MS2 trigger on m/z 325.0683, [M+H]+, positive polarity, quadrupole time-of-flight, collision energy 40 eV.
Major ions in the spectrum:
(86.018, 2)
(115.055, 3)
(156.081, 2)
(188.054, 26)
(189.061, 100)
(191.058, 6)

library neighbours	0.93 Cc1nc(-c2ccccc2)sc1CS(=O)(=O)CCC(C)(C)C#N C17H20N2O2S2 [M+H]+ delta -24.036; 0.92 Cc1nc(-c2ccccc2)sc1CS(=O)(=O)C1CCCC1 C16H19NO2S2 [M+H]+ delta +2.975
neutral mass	324.0602
formula	C14H16N2O3S2
fragments	189.061 C11H11NS+, 188.054 C11H10NS+
smiles	Cc1nc(-c2ccccc2)sc1CS(=O)(=O)C(C)C(N)=O
name	2-[(4-methyl-2-phenyl-1,3-thiazol-5-yl)methanesulfonyl]propanamide
